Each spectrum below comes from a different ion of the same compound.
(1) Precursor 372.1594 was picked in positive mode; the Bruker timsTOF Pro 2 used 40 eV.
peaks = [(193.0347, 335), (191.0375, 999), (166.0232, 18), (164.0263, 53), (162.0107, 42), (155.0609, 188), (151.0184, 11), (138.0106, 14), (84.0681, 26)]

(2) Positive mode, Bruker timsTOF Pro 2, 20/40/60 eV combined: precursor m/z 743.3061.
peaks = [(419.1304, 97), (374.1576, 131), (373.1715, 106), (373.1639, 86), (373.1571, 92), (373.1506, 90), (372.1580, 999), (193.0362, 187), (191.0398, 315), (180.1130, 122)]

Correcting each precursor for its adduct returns 371.1521 from 372.1594 as [M+H]+; 371.1494 from 743.3061 as [2M+H]+.
{"formula": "C19H22ClN5O", "fragments": "from the [2M+H]+ precursor, 372.1580 C19H23ClN5O+; 180.1130 C9H14N3O+", "smiles": "Cc1cc(CN2CCN(Cc3cnn(-c4ccc(Cl)cc4)c3)CC2)no1"}
